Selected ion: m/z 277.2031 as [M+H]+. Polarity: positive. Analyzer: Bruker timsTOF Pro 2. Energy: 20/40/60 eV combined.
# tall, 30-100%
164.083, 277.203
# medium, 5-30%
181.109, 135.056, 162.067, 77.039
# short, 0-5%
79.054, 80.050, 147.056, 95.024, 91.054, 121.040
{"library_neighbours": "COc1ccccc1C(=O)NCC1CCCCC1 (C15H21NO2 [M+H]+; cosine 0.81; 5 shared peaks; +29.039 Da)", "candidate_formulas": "C12H25FN4O2 (-1.2 ppm), C15H24N4O (+2.9 ppm), C13H29N2O2P (-3.0 ppm), C14H28O5 (+7.8 ppm); 8 CHNOPSFCl formulas within 10 ppm", "formula": "C15H24N4O", "precursor_ion": "C15H25N4O+", "fragments": "181.109 C8H13N4O+; 164.083 C8H10N3O+; 162.067 C8H8N3O+; 135.056 C7H7N2O+; 77.039 C6H5+", "smiles": "CC1CCC(NC(=O)c2cc(C3CCNC3)n[nH]2)CC1"}
